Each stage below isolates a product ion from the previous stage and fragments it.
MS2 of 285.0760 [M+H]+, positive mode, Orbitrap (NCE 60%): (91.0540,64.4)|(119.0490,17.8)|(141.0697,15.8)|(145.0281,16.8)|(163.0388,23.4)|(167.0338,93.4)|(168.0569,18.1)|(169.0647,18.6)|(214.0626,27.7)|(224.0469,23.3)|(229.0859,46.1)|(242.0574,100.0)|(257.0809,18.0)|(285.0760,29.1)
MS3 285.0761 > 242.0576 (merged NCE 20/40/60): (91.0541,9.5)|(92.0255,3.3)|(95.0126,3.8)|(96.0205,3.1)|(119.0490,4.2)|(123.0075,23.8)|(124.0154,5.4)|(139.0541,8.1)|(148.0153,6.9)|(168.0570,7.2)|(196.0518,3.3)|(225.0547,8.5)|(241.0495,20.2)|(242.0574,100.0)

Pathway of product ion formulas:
C16H13O5+ -(C2H3O)-> C14H10O4+
1. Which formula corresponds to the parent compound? C16H12O5
2. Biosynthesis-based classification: Shikimates and Phenylpropanoids; Isoflavonoids; Isoflavones
3. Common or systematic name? Prunetin
4. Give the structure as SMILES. COc1cc(O)c2c(=O)c(-c3ccc(O)cc3)coc2c1
5. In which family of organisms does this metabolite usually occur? Fabaceae
